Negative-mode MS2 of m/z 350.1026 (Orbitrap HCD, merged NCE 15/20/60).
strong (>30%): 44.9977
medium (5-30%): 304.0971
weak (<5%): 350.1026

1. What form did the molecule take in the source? [M+HCOO]-
2. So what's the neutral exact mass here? 305.1043
3. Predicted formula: C14H16ClN5O
4. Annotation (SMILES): O=C(NCc1ccc(Cl)cc1)N1CC(Cn2ccnn2)C1
